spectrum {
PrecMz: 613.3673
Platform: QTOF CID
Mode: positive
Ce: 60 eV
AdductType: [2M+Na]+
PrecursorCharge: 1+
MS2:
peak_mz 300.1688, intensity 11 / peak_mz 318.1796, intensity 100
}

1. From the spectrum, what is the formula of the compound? C15H25N3O3
2. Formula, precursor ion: C30H50N6NaO6+
3. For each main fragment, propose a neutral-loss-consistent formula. 318.1796 C15H25N3NaO3+; 300.1688 C15H23N3NaO2+
